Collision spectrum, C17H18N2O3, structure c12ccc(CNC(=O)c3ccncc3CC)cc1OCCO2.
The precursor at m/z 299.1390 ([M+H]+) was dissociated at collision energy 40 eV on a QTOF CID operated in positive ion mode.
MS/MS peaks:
108.081 20
121.065 6
123.045 8
134.061 13
149.060 100
164.071 8
243.113 9
299.140 7
